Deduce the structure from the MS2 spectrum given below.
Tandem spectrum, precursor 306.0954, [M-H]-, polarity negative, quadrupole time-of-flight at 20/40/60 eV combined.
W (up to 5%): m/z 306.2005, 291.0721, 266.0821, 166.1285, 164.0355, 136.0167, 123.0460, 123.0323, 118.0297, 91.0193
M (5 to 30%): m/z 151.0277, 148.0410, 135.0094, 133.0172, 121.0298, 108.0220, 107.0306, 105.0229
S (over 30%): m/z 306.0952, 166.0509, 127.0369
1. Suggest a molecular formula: C16H15F2NO3
2. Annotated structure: COc1ccc(C(=O)NCCc2cccc(F)c2F)c(O)c1
